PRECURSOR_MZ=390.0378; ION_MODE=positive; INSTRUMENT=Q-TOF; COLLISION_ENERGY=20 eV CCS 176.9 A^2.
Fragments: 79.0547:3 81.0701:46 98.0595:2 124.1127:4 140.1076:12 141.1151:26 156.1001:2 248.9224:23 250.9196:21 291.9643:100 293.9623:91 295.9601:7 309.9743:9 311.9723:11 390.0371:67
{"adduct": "[M+H]+", "neutral_mass": "389.0296", "precursor_ion": "C15H21BrNO4S+", "formula": "C15H20BrNO4S", "rdbe": "6", "name": "4-(3-bromo-4-methoxybenzenesulfonyl)-octahydro-2H-1,4-benzoxazine", "smiles": "COc1ccc(S(=O)(=O)N2CCOC3CCCCC32)cc1Br"}
